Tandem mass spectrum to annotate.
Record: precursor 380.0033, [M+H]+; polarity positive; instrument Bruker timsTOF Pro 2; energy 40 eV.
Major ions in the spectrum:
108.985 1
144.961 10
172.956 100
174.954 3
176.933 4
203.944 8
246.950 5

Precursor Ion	C16H12Cl2N3O2S+
Fragments	172.956 C7H3Cl2O+
Formula	C16H11Cl2N3O2S
Smiles	COc1cccc(-c2nsc(NC(=O)c3cc(Cl)ccc3Cl)n2)c1
